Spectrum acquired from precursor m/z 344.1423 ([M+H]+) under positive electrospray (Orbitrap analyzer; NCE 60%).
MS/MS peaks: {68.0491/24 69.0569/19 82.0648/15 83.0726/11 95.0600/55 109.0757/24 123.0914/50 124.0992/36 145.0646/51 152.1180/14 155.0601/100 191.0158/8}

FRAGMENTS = 191.0158 C10H7O2S+, 152.1180 C8H14N3+, 124.0992 C7H12N2+, 123.0914 C7H11N2+, 109.0757 C6H9N2+, 95.0600 C5H7N2+
FORMULA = C18H21N3O2S
SMILES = c1cc(S(=O)(=O)N(C)Cc2cn(CC)nc2C)cc2ccccc12
